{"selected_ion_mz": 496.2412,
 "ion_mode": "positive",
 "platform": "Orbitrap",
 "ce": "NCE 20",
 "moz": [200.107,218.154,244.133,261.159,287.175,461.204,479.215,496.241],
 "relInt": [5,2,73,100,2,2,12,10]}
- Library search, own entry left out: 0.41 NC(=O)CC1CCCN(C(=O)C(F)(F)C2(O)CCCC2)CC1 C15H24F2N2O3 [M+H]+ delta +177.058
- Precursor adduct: [M+H]+
- Anyone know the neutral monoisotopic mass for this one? 495.2345
- Molecular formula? C25H32F3N3O4
- Which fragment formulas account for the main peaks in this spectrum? 479.215 C25H30F3N2O4+, 261.159 C15H21N2O2+, 244.133 C15H18NO2+, 200.107 C13H14NO+
- Compound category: Indoles and derivatives / Indolecarboxylic acids and derivatives
- What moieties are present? amide; alcohol; secondary amine; aniline nitrogen; benzene ring; trifluoromethyl
- Deduced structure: CC(Cc1cc2c(c(C(N)=O)c1)N(CCCO)CC2)NCCOc1ccccc1OCC(F)(F)F
- What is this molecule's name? Silodosin
